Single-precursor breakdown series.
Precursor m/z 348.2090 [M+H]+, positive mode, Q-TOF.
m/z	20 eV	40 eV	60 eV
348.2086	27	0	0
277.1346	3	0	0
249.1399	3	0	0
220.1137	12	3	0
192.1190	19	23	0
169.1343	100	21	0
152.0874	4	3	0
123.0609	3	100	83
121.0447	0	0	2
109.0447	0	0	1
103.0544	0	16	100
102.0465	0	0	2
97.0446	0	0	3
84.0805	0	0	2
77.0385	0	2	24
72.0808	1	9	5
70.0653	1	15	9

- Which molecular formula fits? C19H26FN3O2
- Best-matching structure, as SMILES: O=C(CN(CCc1ccc(F)cc1)C1CC1)NCC(=O)N1CCCC1
